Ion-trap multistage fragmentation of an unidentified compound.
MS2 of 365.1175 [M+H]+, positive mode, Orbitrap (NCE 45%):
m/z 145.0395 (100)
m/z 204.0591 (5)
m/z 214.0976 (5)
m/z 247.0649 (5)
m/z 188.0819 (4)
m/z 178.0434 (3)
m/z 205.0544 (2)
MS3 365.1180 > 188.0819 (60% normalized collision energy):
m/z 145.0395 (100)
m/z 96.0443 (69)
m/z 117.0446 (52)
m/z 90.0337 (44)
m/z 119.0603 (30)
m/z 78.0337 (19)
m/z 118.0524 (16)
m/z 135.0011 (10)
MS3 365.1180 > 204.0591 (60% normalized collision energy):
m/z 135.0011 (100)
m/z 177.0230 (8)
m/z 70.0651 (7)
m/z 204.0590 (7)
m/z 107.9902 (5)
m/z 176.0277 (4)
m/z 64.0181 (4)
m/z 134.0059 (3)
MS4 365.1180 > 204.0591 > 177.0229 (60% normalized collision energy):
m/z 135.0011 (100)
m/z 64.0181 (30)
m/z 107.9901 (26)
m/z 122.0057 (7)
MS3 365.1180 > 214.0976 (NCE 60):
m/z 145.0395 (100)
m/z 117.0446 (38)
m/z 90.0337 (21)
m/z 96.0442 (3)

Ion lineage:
C18H17N6OS+ -(C8H7N3S)-> C10H10N3O+
C18H17N6OS+ -(C8H7N3O)-> C10H10N3S+
C18H17N6OS+ -(C6H5N3S)-> C12H12N3O+
{"formula": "C18H16N6OS", "smiles": "O=C(c1cnc2ccccn12)N1CCN(c2ncnc3ccsc23)CC1", "name": "1-{imidazo[1,2-a]pyridine-3-carbonyl}-4-{thieno[3,2-d]pyrimidin-4-yl}piperazine"}
